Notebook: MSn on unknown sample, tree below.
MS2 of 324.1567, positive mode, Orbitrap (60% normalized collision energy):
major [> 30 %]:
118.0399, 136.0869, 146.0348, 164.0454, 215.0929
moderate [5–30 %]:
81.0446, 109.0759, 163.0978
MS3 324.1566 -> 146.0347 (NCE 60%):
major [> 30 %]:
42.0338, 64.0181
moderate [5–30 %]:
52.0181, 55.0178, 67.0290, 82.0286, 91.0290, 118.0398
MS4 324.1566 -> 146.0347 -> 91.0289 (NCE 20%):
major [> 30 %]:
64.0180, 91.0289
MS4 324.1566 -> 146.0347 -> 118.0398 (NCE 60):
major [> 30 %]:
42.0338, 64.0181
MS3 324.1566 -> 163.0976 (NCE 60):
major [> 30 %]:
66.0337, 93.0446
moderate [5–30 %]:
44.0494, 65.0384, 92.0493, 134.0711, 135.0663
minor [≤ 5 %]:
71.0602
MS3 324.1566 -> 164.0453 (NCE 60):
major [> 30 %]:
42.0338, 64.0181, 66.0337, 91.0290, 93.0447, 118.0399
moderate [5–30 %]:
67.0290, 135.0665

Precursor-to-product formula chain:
C16H18N7O+ -(C9H14N4)-> C7H4N3O+ -(C2HNO)-> C5H3N2+
C16H18N7O+ -(C9H14N4)-> C7H4N3O+ -(CO)-> C6H4N3+
C16H18N7O+ -(C8H7N3O)-> C8H11N4+
What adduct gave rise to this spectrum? [M+H]+
Which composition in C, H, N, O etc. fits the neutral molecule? C16H17N7O
Report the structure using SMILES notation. Cc1cncnc1N1CCN(C(=O)c2ccc3nccn3n2)CC1
